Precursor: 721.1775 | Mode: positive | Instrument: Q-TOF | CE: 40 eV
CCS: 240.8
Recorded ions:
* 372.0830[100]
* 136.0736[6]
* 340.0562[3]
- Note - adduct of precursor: [2M+Na]+
- Neutral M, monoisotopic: 349.0937
- Calculated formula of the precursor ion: C30H30F8N2NaO8+
- Which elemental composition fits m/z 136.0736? C6H11NNaO+
- Write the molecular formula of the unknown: C15H15F4NO4
- SMILES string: COCC1(C(=O)O)CCCN1C(=O)c1ccc(F)cc1C(F)(F)F
